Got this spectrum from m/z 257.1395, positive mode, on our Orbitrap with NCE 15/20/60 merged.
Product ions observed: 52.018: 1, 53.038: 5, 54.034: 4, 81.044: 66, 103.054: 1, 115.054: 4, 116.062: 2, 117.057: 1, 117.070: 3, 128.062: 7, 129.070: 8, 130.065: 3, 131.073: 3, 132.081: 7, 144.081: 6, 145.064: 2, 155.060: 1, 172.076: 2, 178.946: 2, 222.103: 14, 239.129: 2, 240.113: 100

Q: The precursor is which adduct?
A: [M+H]+
Q: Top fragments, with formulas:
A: 240.113 C14H14N3O+, 222.103 C14H12N3+, 144.081 C10H10N+, 132.081 C9H10N+, 81.044 C4H5N2+
Q: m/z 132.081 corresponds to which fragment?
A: C9H10N+
Q: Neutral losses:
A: H3N (ammonia) to 240.113
Q: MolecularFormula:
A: C14H16N4O
Q: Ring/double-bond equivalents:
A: 9
Q: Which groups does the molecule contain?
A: amide; primary amine; benzene ring; pyrazole
Q: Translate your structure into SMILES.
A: NC1c2ccccc2CC1NC(=O)Cn1cccn1
